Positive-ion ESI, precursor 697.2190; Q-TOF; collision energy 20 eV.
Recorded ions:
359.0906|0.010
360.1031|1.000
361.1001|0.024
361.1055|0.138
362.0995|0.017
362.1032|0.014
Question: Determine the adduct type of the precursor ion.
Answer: [2M+Na]+
Question: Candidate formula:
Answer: C20H19NO2S
